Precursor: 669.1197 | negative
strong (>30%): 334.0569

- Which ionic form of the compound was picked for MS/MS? [2M-H]-
- Which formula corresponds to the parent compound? C13H15F2NO5S
- Instrument: Bruker timsTOF Pro 2
- CE: 20 eV
- Collision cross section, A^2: 239.8
